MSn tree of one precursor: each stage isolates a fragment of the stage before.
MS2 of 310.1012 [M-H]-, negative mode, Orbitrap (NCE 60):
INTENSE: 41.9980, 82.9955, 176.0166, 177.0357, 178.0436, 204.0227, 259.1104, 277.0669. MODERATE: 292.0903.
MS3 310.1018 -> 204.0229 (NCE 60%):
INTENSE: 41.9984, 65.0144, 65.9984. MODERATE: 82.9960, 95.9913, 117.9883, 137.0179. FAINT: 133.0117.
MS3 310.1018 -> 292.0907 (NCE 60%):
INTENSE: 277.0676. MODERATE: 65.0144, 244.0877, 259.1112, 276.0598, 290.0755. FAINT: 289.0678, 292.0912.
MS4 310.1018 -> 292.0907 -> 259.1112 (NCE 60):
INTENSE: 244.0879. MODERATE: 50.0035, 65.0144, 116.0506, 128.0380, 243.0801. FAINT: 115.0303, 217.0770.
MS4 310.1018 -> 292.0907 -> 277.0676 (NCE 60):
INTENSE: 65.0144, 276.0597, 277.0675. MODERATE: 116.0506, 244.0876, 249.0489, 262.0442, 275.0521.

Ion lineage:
C17H16N3OS- -(C8H10)-> C9H6N3OS-
C17H16N3OS- -(H2O)-> C17H14N3S- -(HS)-> C17H13N3-
C17H16N3OS- -(H2O)-> C17H14N3S- -(CH3)-> C16H11N3S-
Assigned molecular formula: C17H17N3OS. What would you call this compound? 4-ETHYL-N-[2-METHYL-5-(1H-PYRAZOL-5-YL)THIOPHEN-3-YL]BENZAMIDE. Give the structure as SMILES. [nH]1nccc1-c1cc(NC(=O)c2ccc(CC)cc2)c(C)s1.
